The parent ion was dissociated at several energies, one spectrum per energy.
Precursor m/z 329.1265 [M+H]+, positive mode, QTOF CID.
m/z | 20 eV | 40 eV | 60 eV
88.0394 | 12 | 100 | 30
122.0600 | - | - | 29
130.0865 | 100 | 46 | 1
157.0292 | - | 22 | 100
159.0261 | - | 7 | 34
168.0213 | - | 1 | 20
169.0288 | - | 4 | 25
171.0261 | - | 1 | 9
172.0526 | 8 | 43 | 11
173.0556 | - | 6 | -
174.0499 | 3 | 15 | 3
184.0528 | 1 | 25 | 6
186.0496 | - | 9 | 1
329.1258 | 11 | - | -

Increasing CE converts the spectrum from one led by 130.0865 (C6H12NO2+) to one led by 157.0292 (C10H5O2+).
What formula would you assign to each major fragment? 184.0528 C9H11ClNO+; 172.0526 C8H11ClNO+; 168.0213 C8H7ClNO+; 157.0292 C10H5O2+; 130.0865 C6H12NO2+; 122.0600 C7H8NO+; 88.0394 C3H6NO2+
Elemental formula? C15H21ClN2O4
Tentative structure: c1(Cl)cc(OC)c(NC(=O)CN(CC(=O)O)C(C)C)cc1C
